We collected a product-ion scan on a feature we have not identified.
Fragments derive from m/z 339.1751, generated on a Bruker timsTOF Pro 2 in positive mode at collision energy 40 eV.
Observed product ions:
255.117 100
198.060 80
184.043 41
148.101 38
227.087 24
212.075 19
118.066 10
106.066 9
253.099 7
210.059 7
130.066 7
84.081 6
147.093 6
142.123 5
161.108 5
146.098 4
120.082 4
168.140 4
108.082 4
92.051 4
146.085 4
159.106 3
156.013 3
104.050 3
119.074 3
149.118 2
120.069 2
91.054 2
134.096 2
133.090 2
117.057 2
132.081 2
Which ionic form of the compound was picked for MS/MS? [M+H]+
Proposed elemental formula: C17H26N2O3S
Proposed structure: c1cccc(N2CCCN(C(=O)C(C)(C)C)CC2)c1S(C)(=O)=O
